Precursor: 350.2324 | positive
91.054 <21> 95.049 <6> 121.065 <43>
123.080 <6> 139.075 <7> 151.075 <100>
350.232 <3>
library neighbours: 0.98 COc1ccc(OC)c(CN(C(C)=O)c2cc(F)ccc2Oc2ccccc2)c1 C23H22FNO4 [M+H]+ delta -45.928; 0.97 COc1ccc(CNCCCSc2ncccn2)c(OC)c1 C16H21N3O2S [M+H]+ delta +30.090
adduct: [M+H]+
neutral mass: 349.2253
formula: C20H31NO4
precursor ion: C20H32NO4+
fragments: 151.075 C9H11O2+, 121.065 C8H9O+, 91.054 C7H7+
groups: amide, alcohol, methoxy, benzene ring
smiles: COc1ccc(OC)c(CN(CCO)C(=O)CC2CCCCCC2)c1
instrument: Orbitrap ID-X
collision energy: merged NCE 15/20/60
